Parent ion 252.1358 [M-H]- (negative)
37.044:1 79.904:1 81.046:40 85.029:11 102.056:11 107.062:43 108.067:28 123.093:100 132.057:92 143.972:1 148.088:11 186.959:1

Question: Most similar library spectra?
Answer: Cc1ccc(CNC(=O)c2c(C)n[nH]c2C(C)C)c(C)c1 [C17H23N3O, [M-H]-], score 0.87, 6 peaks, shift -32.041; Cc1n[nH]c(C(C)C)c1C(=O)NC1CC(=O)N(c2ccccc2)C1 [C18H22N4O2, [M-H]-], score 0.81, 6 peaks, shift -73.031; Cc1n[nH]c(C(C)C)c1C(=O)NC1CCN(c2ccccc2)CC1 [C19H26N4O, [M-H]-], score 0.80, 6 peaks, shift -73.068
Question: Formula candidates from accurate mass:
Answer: C12H19N3O3 (+1.7 ppm), C10H21F2N3S (+2.6 ppm), C10H16FN7 (-8.1 ppm), C12H19F4N (-9.0 ppm); 9 CHNOPSFCl formulas within 10 ppm
Question: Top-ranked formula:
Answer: C12H19N3O3
Question: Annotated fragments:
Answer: 148.088 C8H10N3-, 132.057 C7H6N3-, 123.093 C7H11N2-, 107.062 C6H7N2-, 85.029 C4H5O2-
Question: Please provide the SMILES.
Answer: CC(CNC(=O)c1cc(C(C)(C)C)n[nH]1)C(=O)O
Question: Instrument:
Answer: Bruker timsTOF Pro 2
Question: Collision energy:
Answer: 60 eV
Question: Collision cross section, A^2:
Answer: 166.8
